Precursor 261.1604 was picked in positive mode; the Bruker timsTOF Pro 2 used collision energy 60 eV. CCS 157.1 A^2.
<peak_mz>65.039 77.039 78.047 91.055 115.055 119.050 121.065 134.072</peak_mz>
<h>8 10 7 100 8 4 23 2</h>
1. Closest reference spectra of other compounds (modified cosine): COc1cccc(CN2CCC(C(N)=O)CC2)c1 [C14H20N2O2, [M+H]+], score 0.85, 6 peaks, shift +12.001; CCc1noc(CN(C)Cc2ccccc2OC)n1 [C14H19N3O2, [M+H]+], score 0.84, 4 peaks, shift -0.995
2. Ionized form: [M+H]+
3. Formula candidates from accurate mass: C8H20N8S (-0.2 ppm), C12H21FN2O3 (-1.9 ppm), C15H20N2O2 (+2.5 ppm), C10H21ClN6 (+5.8 ppm); 8 CHNOPSFCl formulas within 10 ppm
4. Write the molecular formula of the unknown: C15H20N2O2
5. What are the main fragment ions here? 121.065 C8H9O+; 91.055 C7H7+; 77.039 C6H5+
6. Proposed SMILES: C#CCNC(=O)N(C)C(C)Cc1ccccc1OC
